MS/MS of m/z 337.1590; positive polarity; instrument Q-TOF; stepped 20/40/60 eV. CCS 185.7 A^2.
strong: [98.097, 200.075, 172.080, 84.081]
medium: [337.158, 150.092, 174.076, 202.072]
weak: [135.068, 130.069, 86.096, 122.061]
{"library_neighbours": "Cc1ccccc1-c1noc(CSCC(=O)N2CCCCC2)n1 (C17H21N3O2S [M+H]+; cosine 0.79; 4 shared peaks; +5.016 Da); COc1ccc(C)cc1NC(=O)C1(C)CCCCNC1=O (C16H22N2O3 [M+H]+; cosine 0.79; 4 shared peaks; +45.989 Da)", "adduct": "[M+H]+", "candidate_formulas": "C17H24N2O3S (+2.9 ppm), C10H18F6N6 (+6.0 ppm), C17H27ClF2S (+8.1 ppm), C14H20N6O4 (-8.6 ppm); 50 CHNOPSFCl formulas within 10 ppm", "formula": "C17H24N2O3S", "precursor_ion": "C17H25N2O3S+", "diagnostic_ions": "84.081 = tetrahydropyridinium (piperidine type)", "smiles": "COc1ccc(C)cc1NC(=O)CSCC(=O)N1CCCCC1"}
